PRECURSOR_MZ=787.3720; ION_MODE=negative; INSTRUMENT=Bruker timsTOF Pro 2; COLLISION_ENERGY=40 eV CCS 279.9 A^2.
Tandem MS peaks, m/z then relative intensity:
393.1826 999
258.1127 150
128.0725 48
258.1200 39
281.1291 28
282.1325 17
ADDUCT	[2M-H]-
FORMULA	C23H26N2O4
GROUPS	carboxylic acid; amide; benzene ring
SMILES	Cc1ccc(C(=O)NC(CC(=O)NC2(CC(=O)O)CCC2)c2ccccc2)cc1
